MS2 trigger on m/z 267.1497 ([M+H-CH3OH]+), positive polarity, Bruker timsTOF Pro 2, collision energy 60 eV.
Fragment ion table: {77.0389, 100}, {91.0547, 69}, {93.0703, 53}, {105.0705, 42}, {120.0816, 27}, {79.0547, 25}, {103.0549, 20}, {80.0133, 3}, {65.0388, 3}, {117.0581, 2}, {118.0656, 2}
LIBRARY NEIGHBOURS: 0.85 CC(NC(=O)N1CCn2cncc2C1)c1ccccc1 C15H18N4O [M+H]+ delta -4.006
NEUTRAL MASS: 298.1681
FORMULA: C18H22N2O2
FRAGMENTS: 120.0816 C8H10N+, 105.0705 C8H9+, 103.0549 C8H7+, 93.0703 C7H9+, 91.0547 C7H7+, 79.0547 C6H7+, 77.0389 C6H5+
SMILES: COCc1ccccc1CNC(=O)NCc1cccc(C)c1
NAME: 3-{[2-(methoxymethyl)phenyl]methyl}-1-[(3-methylphenyl)methyl]urea
